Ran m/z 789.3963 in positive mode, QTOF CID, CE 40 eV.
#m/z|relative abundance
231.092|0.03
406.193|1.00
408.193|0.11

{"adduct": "[2M+Na]+", "formula": "C22H29N3OS", "precursor_ion": "C44H58N6NaO2S2+", "fragments": "406.193 C22H29N3NaOS+", "rdbe": "10", "name": "4-{4H,5H,6H-cyclopenta[d][1,3]thiazol-2-yl}-N-[1-(3,4-dimethylphenyl)ethyl]piperidine-1-carboxamide", "smiles": "Cc1ccc(C(C)NC(=O)N2CCC(c3nc4c(s3)CCC4)CC2)cc1C"}
